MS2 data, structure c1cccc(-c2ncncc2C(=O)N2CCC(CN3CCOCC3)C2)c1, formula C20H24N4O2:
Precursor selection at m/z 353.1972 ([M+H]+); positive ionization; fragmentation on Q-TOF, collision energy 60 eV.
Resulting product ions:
ions <- data.frame(mz = c(128.050, 183.056, 156.045, 100.076, 155.061, 101.039, 130.029, 104.050, 77.039, 158.060),
  intensity = c(100, 33, 17, 14, 10, 9, 8, 7, 6, 2))
Ion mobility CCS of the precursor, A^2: 177.8
